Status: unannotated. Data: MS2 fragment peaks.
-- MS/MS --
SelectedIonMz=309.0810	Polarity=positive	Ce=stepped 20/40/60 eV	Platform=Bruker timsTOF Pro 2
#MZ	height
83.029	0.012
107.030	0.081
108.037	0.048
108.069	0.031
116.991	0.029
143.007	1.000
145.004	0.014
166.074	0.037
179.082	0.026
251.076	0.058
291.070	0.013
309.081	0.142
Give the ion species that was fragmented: [M+H]+
Based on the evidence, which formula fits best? C15H14ClFN2O2
Top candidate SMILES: c1ccc(NC(=O)CO)cc1NCc1ccc(Cl)c(F)c1
